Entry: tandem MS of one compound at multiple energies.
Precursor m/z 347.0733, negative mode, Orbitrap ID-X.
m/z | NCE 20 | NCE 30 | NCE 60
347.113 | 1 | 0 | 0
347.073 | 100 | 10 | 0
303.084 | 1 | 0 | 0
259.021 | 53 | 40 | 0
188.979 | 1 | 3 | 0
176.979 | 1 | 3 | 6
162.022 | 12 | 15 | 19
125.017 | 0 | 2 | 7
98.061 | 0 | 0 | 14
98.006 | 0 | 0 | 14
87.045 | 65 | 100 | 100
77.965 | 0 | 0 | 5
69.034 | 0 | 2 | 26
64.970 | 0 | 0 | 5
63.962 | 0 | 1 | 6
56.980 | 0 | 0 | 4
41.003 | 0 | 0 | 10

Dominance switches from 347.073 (C13H19N2O5S2-) to 87.045 (C4H7O2-) across the collision energy range.
ADDUCT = [M-H]-
FORMULA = C13H20N2O5S2
SMILES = Cc1ncc(S(=O)(=O)N2CCC(O)(C(C)(C)C(=O)O)CC2)s1
